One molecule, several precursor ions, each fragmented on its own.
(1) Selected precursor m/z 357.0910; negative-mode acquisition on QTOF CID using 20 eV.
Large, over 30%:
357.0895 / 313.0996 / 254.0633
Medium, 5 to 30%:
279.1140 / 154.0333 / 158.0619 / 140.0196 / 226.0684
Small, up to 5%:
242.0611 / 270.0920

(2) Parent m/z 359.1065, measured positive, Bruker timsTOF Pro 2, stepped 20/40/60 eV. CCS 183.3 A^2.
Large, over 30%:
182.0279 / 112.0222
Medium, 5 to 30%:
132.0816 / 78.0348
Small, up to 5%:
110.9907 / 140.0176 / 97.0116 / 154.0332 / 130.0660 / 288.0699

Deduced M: 358.0983 from 357.0910 as [M-H]-, 358.0992 from 359.1065 as [M+H]+.
1. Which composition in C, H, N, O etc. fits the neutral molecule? C18H18N2O4S
2. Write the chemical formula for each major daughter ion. from the [M-H]- precursor, 313.0996 C17H17N2O2S-, 254.0633 C15H12NOS-, 226.0684 C14H12NS-, 158.0619 C10H8NO-, 154.0333 C7H8NOS-
3. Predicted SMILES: CC(=O)NCc1ccc(C(=O)N2Cc3ccccc3CC2C(=O)O)s1
